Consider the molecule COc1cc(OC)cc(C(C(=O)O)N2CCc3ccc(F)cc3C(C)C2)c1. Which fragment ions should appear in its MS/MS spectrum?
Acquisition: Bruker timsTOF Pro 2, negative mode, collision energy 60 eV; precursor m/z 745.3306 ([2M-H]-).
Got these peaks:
147.061 9 (C10H8F-), 149.077 100 (C10H10F-)
